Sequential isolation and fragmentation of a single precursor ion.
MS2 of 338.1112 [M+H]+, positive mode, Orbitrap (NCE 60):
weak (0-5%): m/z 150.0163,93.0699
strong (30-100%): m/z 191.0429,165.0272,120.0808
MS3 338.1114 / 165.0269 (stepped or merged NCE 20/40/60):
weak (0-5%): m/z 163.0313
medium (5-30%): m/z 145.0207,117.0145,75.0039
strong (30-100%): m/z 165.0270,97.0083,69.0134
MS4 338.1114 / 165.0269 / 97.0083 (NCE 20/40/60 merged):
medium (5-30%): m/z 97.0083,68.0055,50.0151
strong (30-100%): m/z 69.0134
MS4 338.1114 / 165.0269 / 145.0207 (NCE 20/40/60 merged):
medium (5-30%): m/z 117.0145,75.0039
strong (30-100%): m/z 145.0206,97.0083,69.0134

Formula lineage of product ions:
C16H15F3N3O2+, minus C11H11NO gives C5H4F3N2O+, minus FH gives C5H3F2N2O+
1. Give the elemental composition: C16H14F3N3O2
2. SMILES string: CC(C(=O)N1Cc2ccccc2C1)n1nc(C(F)(F)F)ccc1=O
